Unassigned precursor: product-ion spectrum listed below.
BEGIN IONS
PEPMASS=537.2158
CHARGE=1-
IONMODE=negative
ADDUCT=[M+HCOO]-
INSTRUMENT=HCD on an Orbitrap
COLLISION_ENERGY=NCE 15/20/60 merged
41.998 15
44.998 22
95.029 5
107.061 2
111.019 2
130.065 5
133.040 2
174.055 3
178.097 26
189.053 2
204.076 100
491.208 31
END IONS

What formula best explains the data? C27H29FN4O4. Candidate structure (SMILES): COc1cc2c(cc1OC)C(c1ccc(F)cc1)N(C(=O)NC(C)C(=O)NCc1ccccn1)CC2.
